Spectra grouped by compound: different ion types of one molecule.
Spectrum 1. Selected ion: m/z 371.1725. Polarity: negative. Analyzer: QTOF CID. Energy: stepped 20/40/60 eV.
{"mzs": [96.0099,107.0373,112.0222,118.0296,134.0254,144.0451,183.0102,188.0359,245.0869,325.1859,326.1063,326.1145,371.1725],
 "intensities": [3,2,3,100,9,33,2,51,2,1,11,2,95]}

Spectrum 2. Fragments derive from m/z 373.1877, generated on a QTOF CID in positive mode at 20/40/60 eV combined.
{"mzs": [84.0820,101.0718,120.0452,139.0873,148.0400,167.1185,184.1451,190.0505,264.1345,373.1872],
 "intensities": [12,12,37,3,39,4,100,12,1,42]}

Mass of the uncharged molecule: 372.1798 from 371.1725 as [M-H]-; 372.1804 from 373.1877 as [M+H]+.
Q: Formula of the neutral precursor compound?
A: C19H24N4O4
Q: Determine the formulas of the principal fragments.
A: from the [M+H]+ precursor, 190.0505 C10H8NO3+; 184.1451 C9H18N3O+; 148.0400 C8H6NO2+; 120.0452 C7H6NO+; 101.0718 C4H9N2O+
Q: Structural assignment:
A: O=C1Nc2ccccc2OC1CC(=O)N1CCC(N2CCCNC2=O)CC1
